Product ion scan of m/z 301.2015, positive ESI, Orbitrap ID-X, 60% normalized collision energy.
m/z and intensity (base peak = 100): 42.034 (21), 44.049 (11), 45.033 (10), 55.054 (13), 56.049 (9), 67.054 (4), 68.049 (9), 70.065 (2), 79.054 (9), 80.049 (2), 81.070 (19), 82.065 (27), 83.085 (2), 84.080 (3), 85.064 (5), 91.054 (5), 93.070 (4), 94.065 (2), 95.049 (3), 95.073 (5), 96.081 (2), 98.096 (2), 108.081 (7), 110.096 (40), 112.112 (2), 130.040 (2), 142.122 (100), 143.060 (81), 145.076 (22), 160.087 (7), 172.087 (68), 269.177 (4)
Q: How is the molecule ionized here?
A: [M+H]+
Q: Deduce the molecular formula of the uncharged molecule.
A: C17H24N4O
Q: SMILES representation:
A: COCC1(CNc2nc3ccccc3nc2C)CCNCC1
